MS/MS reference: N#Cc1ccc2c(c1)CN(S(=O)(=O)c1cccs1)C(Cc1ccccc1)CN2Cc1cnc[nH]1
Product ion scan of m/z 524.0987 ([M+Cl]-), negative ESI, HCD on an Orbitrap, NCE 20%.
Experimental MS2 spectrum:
408.0833 = 100 | 488.1204 = 10 C25H22N5O2S2-
